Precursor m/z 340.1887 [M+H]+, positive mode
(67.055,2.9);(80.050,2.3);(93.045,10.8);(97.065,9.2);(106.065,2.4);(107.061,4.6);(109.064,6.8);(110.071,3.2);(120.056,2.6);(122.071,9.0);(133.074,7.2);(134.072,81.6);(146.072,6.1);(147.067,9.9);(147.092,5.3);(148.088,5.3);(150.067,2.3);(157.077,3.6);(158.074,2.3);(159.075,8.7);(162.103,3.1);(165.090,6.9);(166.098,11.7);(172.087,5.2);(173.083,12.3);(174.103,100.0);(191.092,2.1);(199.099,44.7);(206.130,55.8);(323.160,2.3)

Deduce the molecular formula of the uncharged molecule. C17H21N7O
functional_groups: methoxy, nitrile, pyrrolidine, pyrimidine
In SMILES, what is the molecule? COC1CC(CNc2nc(C)cc(C#N)n2)N(c2cc(C)ncn2)C1
Instrument: Bruker timsTOF Pro 2
Which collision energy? 40 eV
CCS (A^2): 180.9
